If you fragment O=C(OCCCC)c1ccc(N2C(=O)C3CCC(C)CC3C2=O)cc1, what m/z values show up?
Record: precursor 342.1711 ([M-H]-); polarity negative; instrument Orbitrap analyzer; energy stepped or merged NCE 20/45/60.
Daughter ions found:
342.1708  100 [C20H24NO4-], 314.1753  35 [C19H24NO3-], 258.1122  7 [C15H16NO3-], 192.1021  56 [C11H14NO2-], 135.0320  13 [C7H5NO2-], 41.9980  12 [CNO-]
